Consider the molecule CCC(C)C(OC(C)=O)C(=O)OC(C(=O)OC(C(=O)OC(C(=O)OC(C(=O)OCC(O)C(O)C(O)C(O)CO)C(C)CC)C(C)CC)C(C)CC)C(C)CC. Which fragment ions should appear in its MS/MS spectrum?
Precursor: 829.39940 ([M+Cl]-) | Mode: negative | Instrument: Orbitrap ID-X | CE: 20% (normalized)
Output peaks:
```
401.21658[100] "C20H33O8-"
515.28467[73] "C26H43O10-"
287.14828[43]
```
